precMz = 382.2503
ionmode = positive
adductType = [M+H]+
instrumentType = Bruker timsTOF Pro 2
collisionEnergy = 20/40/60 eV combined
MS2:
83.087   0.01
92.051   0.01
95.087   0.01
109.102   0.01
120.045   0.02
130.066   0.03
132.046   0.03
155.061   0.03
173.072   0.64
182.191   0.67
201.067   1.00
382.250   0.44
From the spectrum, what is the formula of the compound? C23H31N3O2. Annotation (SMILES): O=C(CCc1nc2ccccc2c(=O)[nH]1)N1CCCC1CCC1CCCCC1. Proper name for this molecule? 2-{3-[2-(2-cyclohexylethyl)pyrrolidin-1-yl]-3-oxopropyl}-3,4-dihydroquinazolin-4-one.
